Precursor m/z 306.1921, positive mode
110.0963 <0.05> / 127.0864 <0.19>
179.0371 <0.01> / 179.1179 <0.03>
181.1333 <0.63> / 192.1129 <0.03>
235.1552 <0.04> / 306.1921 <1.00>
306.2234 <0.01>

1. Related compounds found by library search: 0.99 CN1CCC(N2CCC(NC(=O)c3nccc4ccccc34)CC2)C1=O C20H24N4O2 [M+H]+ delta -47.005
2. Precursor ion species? [M+H]+
3. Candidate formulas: C15H31NOS2 (+0.4 ppm), C15H23N5O2 (-1.2 ppm), C12H24FN5O3 (-4.9 ppm); 6 CHNOPSFCl formulas within 5 ppm
4. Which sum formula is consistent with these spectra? C15H23N5O2
5. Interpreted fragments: 181.1333 C10H17N2O+, 127.0864 C6H11N2O+, 110.0963 C7H12N+
6. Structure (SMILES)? CN1CCC(N2CCC(NC(=O)c3cn(C)cn3)CC2)C1=O
7. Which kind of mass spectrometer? Orbitrap ID-X
8. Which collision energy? 20% (normalized)
